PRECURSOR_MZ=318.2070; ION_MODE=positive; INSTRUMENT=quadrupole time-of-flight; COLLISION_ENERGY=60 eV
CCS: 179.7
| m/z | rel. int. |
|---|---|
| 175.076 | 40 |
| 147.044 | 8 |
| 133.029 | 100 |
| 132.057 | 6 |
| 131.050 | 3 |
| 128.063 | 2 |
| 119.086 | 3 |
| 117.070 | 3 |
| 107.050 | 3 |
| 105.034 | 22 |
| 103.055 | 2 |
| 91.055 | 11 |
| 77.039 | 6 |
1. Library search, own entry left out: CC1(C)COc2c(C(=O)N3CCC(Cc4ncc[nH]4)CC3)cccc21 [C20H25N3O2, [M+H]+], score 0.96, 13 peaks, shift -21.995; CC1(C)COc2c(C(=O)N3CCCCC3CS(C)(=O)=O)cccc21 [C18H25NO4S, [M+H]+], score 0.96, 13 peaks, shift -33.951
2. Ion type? [M+H]+
3. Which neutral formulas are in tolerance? C19H27NO3 (+2.0 ppm), C17H29F2NS (+2.7 ppm), C14H28ClN5O (+4.7 ppm), C14H27F4NO2 (+6.1 ppm), C14H25F2N5O (-9.4 ppm); 13 CHNOPSFCl formulas within 10 ppm
4. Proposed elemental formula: C19H27NO3
5. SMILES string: C1(C)(C)COc2c(C(=O)N3CCC(O)(CCC)CC3)cccc21
